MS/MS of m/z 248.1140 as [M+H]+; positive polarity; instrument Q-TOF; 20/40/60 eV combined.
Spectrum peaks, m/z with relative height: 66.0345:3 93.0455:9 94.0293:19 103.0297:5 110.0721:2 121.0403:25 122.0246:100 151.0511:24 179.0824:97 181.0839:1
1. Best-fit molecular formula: C11H13N5O2
2. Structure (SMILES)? O=C(NCCCn1cncn1)c1cccnc1O
